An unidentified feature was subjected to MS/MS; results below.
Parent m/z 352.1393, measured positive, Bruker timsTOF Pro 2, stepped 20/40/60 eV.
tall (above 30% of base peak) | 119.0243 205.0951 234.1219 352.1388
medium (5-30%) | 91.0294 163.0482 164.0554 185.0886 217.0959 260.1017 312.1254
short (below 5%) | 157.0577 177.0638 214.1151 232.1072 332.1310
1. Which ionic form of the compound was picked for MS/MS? [M+H]+
2. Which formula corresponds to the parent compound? C16H16F3N5O
3. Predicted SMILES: Cn1cc(C(F)(F)F)nc1C1CCCN(C(=O)c2c[nH]c(C#N)c2)C1
4. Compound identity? 4-{3-[1-methyl-4-(trifluoromethyl)-1H-imidazol-2-yl]piperidine-1-carbonyl}-1H-pyrrole-2-carbonitrile
